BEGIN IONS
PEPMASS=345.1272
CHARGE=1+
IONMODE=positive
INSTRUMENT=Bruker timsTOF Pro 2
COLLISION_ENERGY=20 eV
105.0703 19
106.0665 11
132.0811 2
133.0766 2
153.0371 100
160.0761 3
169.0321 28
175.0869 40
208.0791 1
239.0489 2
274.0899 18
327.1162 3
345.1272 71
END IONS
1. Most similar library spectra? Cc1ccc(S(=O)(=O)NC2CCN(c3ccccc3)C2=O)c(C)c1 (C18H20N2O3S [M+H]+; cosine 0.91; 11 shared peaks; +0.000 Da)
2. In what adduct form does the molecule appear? [M+H]+
3. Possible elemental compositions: C14H23ClF2O5 (-0.8 ppm), C18H20N2O3S (+1.3 ppm), C12H26Cl2N4OS (-1.5 ppm), C16H22F2N2S2 (+2.0 ppm); 81 CHNOPSFCl formulas within 10 ppm
4. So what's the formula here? C18H20N2O3S
5. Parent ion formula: C18H21N2O3S+
6. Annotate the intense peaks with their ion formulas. 175.0869 C10H11N2O+, 169.0321 C8H9O2S+, 153.0371 C8H9OS+, 106.0665 C7H8N+, 105.0703 C8H9+
7. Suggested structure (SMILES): c1(C)cc(S(=O)(=O)NC2CCN(c3ccccc3)C2=O)ccc1C
8. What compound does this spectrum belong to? 3,4-dimethyl-N-(2-oxo-1-phenylpyrrolidin-3-yl)benzene-1-sulfonamide
